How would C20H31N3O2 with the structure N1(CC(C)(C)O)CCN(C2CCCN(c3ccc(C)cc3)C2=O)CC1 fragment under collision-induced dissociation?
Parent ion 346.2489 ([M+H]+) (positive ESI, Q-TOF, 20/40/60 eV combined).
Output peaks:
strong (>30%): 160.1125 346.2497
medium (5-30%): 97.0762 98.0966 140.1311 211.1810 328.2386
weak (<5%): 91.0544 118.0653 137.1076 139.1232 156.1262 158.0965 201.1385
